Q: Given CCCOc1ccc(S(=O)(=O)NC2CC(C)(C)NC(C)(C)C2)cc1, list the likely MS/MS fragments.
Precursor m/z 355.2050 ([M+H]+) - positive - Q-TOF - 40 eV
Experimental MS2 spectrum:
109.029;22% 123.117;15% 135.081;27% 140.144;18% 156.996;36% 163.087;15% 199.043;100%
Ion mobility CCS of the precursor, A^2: 190.3
